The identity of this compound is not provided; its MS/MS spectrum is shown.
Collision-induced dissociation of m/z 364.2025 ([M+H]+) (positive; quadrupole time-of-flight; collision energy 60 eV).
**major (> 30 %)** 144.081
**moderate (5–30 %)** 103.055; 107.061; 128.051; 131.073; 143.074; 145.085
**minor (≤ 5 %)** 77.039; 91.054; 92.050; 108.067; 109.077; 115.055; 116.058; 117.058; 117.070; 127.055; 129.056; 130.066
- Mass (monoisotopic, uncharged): 363.1947
- Report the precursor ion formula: C22H26N3O2+
- Which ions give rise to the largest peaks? 144.081 C10H10N+; 143.074 C10H9N+; 128.051 C9H6N+
- Give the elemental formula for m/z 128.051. C9H6N+
- what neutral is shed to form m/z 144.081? C12H16N2O2
- Substructure-indicative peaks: 130.066 = indolylmethyl (quinolinium), 77.039 = phenyl
- Molecular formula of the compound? C22H25N3O2
- What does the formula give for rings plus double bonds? 12
- Contained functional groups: amide, benzene ring, indole
- Tentative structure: N(C(=O)Cc1cn(C)c2ccccc12)c1ccc(NC(=O)CC(C)C)cc1
- Substance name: 3-methyl-N-{4-[2-(1-methyl-1H-indol-3-yl)acetamido]phenyl}butanamide
